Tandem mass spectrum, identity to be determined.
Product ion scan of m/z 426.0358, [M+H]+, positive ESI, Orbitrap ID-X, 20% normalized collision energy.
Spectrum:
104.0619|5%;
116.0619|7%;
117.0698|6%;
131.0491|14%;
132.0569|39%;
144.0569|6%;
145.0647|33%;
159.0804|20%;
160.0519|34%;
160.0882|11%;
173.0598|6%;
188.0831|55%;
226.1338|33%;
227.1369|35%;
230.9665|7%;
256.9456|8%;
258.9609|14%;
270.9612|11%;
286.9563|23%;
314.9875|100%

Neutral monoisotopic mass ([M+H]+): 426.0358 - 1.0073 = 425.0285 Da
The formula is C18H17FINO2 (-0.7 ppm, RDBE 10).
Fragments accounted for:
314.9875 C12H12IO2+, loss of C6H6FN
286.9563 C10H8IO2+, loss of C8H10FN
258.9609 C9H8IO+, loss of C9H10FNO
188.0831 C12H12O2+, loss of C6H6FIN
160.0882 C11H12O+, loss of C7H6FINO
159.0804 C11H11O+, loss of C7H7FINO
145.0647 C10H9O+, loss of C8H9FINO
Substructure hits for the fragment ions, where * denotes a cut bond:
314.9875 *Cc1cc(I)c(OCC#C)c(OCC)c1
258.9609 *Cc1cc(I)c(*)c(OCC)c1
188.0831 *Cc1cc(*)c(OCC#C)c(OCC)c1
Note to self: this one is C#CCOc1c(I)cc(CNc2ccc(F)cc2)cc1OCC, C18H17FINO2.
